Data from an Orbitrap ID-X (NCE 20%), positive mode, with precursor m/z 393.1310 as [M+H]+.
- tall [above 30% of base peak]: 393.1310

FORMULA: C14H19F3N6O2S
